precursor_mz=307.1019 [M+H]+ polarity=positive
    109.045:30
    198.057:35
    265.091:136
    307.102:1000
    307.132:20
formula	C14H15FN4OS
fragments	265.091 C12H14FN4S+, 198.057 C7H10N4OS+, 109.045 C7H6F+
groups	amide; thioether; benzene ring; aryl fluoride
smiles	CC(=O)N1CCCn2c(SCc3ccc(F)cc3)nnc21
instrument	Orbitrap ID-X
collision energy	20% (normalized)
